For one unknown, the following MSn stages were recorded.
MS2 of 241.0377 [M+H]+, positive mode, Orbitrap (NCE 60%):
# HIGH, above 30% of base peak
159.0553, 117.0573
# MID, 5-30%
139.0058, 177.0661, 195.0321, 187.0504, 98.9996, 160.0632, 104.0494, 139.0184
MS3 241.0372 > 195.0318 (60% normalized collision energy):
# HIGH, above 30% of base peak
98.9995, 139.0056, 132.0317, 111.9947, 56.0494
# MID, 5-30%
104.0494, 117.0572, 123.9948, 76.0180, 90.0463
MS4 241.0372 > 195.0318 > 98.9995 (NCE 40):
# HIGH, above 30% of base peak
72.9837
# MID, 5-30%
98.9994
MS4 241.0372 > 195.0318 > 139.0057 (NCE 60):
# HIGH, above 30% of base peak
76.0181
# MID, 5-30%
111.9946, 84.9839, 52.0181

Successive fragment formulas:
C10H10ClN2O3+ -(CH2O2)-> C9H8ClN2O+ -(C3H4O)-> C6H4ClN2+
Q: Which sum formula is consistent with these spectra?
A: C10H9ClN2O3
Q: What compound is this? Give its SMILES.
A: O=C(O)c1ccc(Cl)c(N2CCNC2=O)c1
